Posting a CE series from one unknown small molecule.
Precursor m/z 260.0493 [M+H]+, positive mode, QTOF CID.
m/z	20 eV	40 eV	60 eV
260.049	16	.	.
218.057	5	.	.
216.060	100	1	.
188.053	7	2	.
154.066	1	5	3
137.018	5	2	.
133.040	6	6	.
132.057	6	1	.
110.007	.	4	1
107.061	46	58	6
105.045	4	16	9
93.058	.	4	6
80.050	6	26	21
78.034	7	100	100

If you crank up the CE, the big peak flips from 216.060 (C11H10N3S+) to 78.034 (C5H4N+).
- Assign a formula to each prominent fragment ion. 216.060 C11H10N3S+; 80.050 C5H6N+; 78.034 C5H4N+
- What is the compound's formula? C12H9N3O2S
- Molecular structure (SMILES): O=c1oc(-c2cccs2)nn1Cc1ccccn1
